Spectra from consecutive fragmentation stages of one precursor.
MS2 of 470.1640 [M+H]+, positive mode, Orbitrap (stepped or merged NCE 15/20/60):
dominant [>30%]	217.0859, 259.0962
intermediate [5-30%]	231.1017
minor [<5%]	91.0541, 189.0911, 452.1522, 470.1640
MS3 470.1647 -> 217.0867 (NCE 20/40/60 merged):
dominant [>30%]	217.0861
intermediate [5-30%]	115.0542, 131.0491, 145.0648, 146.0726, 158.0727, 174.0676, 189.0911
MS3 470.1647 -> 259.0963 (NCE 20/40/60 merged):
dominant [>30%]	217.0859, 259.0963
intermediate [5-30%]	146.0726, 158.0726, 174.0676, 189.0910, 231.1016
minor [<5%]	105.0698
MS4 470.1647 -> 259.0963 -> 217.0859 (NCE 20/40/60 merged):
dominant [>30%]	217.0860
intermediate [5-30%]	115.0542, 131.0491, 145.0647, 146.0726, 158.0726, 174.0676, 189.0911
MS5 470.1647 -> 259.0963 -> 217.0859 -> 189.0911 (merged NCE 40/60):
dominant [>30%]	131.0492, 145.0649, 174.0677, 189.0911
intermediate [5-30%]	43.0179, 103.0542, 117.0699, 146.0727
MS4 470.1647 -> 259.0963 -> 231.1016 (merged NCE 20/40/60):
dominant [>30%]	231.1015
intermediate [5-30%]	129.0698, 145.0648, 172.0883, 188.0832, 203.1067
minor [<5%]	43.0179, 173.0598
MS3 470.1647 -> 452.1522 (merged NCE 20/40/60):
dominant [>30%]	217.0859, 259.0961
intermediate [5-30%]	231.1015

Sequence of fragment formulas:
C25H28NO6S+ -(C12H15NO3S)-> C13H13O3+
C25H28NO6S+ -(C10H13NO2S)-> C15H15O4+ -(C2H2O)-> C13H13O3+ -(CO)-> C12H13O2+
C25H28NO6S+ -(C10H13NO2S)-> C15H15O4+ -(CO)-> C14H15O3+
C25H28NO6S+ -(H2O)-> C25H26NO5S+
Give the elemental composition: C25H27NO6S. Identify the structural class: Organic acids and derivatives > Carboxylic acids and derivatives. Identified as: EiM07-20368. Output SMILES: OC(=O)C(CSCc1ccccc1)NC(=O)CCc1c(C)c2ccc(OC)c(C)c2oc1=O.
